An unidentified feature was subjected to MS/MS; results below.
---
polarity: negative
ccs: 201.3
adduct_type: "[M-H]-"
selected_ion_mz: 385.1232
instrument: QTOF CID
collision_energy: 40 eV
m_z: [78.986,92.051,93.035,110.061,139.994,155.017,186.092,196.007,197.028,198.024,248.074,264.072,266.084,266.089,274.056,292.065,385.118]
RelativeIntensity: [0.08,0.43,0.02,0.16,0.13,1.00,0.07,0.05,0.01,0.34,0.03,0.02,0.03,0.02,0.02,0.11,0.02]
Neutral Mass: 386.1300
Precursor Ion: C20H21N2O4S-
Fragments: 198.024 C8H8NO3S-; 155.017 C7H7O2S-; 139.994 C6H4O2S-; 110.061 C6H8NO-; 92.051 C6H6N-
Formula: C20H22N2O4S
Rdbe: 11
Groups: amide; benzene ring; piperidine
Smiles: CS(=O)(=O)c1ccc(C(=O)N2CCCC(C(=O)Nc3ccccc3)C2)cc1
